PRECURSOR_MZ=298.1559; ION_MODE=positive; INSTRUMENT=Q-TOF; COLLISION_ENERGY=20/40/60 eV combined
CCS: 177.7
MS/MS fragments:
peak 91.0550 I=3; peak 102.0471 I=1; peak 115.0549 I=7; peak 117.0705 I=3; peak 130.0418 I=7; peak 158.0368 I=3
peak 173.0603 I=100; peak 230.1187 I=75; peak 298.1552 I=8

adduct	[M+H]+
precursor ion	C17H20N3O2+
formula	C17H19N3O2
rdbe	10
smiles	CCc1ccc2occ(C(=O)NCCCn3ccnc3)c2c1
